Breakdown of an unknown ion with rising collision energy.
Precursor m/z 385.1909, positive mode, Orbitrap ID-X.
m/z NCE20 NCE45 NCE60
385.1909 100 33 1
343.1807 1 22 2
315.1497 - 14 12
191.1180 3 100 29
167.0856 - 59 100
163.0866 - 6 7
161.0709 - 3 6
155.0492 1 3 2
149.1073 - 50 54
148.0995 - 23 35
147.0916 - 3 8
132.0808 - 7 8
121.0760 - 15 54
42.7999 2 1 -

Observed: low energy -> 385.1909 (C25H25N2O2+) base peak; high energy -> 167.0856 (C13H11+) base peak.
Adduct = [M+H]+
Formula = C25H24N2O2
Smiles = CC(=O)N1CCCc2cc(NC(=O)Cc3ccc(-c4ccccc4)cc3)ccc21
